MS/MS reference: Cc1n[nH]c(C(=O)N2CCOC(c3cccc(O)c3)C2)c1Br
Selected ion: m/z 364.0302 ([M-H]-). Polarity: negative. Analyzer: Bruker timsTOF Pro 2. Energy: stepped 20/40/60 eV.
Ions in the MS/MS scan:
[x = 364.0307 | int = 1000; x = 276.9983 | int = 136; x = 227.9780 | int = 66; x = 202.9468 | int = 64; x = 160.0770 | int = 57; x = 158.9569 | int = 357; x = 135.0458 | int = 72; x = 78.9195 | int = 176]
CCS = 181.9
